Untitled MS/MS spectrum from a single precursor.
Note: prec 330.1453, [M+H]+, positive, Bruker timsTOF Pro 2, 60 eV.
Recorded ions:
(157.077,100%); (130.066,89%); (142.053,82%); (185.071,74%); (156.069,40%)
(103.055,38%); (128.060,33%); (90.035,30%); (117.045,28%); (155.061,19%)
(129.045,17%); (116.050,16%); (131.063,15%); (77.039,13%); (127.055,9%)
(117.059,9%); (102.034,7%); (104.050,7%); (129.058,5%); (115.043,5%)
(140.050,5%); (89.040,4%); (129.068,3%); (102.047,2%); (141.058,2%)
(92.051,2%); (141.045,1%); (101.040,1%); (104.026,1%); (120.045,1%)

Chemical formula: C17H19N3O4. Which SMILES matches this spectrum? Cc1cnn(-c2ccc(C(=O)N3CCOCC3CC(=O)O)cc2)c1.
